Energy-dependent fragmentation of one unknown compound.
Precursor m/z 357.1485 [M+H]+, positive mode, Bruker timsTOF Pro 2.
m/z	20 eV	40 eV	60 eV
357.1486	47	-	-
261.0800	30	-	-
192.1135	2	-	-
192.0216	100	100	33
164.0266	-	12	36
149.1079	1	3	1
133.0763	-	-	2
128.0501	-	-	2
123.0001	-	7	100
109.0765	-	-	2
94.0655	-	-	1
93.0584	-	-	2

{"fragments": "261.0800 C14H14ClN2O+; 192.0216 C10H7ClNO+; 164.0266 C9H7ClN+", "formula": "C19H21ClN4O", "smiles": "Cc1n[nH]c(C)c1C1CCCN1C(=O)c1c(Cl)c2ccccc2n1C"}
